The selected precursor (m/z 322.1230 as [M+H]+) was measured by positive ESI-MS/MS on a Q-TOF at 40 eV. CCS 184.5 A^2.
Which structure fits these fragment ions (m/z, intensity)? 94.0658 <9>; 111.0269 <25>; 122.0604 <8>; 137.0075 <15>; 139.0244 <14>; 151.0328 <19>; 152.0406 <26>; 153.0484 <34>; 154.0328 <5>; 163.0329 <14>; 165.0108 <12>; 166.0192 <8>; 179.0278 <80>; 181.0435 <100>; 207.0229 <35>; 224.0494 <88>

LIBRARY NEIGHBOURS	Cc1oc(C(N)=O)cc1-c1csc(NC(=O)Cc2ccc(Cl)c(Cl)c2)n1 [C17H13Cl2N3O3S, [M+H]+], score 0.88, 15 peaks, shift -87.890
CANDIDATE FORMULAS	C9H18F3N3O6 (+3.0 ppm), C15H19N3O3S (+3.1 ppm), C10H20ClN7OS (+5.8 ppm), C12H15N7O4 (-8.8 ppm), C12H20F5NOS (-8.9 ppm); 52 CHNOPSFCl formulas within 10 ppm
FORMULA	C15H19N3O3S
PRECURSOR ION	C15H20N3O3S+
FRAGMENTS	224.0494 C9H10N3O2S+, 207.0229 C9H7N2O2S+, 181.0435 C8H9N2OS+, 179.0278 C8H7N2OS+, 153.0484 C7H9N2S+
GROUPS	amide, furan, thiazole
SMILES	C(C(=O)Nc1nc(-c2cc(C(N)=O)oc2C)cs1)C(C)CC
NAME	5-methyl-4-[2-(3-methylpentanamido)-1,3-thiazol-4-yl]furan-2-carboxamide
